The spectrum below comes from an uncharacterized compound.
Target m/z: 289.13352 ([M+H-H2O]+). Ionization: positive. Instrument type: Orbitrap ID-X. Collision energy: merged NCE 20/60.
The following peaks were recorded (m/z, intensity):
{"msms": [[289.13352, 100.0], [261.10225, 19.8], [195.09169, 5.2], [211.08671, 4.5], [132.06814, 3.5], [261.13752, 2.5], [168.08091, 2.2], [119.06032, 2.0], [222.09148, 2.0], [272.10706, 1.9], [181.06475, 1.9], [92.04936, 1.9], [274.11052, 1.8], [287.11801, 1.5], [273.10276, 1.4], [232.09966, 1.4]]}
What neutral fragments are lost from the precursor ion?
C2H4 (ethylene) to 261.10225
What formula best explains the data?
C19H18N2O2
Suggested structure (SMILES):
Nc1ccccc1NC1=C2C(=O)c3ccccc3OC2CCC1
